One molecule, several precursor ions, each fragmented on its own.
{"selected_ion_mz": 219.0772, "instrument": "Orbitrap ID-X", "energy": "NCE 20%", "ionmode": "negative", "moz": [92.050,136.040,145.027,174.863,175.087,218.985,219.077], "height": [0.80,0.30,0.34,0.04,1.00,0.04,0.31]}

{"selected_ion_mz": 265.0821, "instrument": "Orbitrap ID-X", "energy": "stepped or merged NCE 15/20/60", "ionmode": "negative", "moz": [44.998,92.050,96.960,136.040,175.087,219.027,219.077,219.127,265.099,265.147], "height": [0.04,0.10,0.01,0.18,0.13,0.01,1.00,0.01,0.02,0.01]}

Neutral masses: 220.0845 from 219.0772 as [M-H]-; 220.0839 from 265.0821 as [M+HCOO]-.
Formula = C11H12N2O3
Fragments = from the [M+HCOO]- precursor, 219.077 C11H11N2O3-; 175.087 C10H11N2O-; 136.040 C7H6NO2-; 92.050 C6H6N-; 44.998 CHO2-
Smiles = O=C(Nc1ccc(C(=O)O)cc1)NC1CC1
